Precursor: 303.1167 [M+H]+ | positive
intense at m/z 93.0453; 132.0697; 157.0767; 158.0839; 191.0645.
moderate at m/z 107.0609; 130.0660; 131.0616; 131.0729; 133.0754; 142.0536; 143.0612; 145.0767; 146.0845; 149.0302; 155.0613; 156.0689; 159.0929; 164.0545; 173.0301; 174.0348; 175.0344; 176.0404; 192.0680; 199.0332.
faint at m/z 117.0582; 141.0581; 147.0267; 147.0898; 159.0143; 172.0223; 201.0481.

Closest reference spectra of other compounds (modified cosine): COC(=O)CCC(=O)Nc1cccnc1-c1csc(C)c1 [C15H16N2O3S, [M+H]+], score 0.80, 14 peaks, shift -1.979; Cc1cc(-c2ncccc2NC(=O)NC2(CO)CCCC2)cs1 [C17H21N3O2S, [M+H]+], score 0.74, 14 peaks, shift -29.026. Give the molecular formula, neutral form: C16H18N2O2S. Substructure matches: amide; pyridine; thiophene. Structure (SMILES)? c1ccnc(-c2csc(C)c2)c1NC(=O)C1CCOCC1. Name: N-[2-(5-methylthiophen-3-yl)pyridin-3-yl]oxane-4-carboxamide. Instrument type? Bruker timsTOF Pro 2. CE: 60 eV. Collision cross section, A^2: 171.8.
